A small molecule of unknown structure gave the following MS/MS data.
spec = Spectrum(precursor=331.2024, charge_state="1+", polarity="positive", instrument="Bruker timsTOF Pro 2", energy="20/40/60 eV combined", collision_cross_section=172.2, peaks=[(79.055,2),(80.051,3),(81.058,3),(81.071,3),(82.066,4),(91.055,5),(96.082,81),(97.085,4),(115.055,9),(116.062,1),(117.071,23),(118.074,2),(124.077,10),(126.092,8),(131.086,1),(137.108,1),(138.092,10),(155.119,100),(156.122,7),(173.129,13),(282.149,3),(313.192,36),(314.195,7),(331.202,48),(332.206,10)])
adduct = [M+H]+
formula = C19H26N2O3
smiles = C(=CCCC(=O)N1CCCC(O)(CC(=O)NC)C1)c1ccccc1
